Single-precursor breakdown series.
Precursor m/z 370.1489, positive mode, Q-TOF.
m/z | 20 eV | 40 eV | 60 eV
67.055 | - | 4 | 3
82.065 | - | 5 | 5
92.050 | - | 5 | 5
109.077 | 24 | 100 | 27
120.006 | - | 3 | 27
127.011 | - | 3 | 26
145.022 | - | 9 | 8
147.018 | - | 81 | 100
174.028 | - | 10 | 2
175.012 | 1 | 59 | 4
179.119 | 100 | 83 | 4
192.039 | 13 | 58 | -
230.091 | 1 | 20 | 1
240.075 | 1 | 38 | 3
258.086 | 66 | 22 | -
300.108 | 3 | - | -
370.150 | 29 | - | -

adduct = [M+H]+
fragments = 258.086 C11H11F3N3O+; 240.075 C11H9F3N3+; 230.091 C10H11F3N3+; 192.039 C6H5F3N3O+; 175.012 C6H2F3N2O+; 147.018 C5H2F3N2+
formula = C16H18F3N5O2
smiles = CC(C)c1nc(C2(NC(=O)c3cncc(C(F)(F)F)n3)CCCC2)no1
